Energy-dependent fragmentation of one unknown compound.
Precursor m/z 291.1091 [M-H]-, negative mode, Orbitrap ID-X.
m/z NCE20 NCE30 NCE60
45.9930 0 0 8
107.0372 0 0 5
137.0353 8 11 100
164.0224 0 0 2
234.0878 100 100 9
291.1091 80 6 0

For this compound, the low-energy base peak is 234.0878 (C11H12N3O3-) and the high-energy base peak is 137.0353 (C6H5N2O2-).
Interpreted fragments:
234.0878 C11H12N3O3-, 137.0353 C6H5N2O2-
Which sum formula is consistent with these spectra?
C13H16N4O4
Exam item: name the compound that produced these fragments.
Glycyl-N-(4-nitrophenyl)-L-prolinamide
Putative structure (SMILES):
NCC(=O)N1CCCC1C(=O)Nc1ccc([N+](=O)[O-])cc1
